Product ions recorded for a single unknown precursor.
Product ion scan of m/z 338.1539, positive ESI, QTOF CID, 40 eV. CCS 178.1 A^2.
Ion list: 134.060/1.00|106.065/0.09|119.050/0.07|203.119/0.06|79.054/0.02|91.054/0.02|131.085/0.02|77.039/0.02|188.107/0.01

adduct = [M+H]+
precursor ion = C16H24N3O3S+
diagnostic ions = 91.054 = benzyl/tropylium
formula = C16H23N3O3S
rdbe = 7
smiles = C1(S(=O)(=O)N2CCCC2)CCN(Cc2cccc(C(N)=O)c2)C1
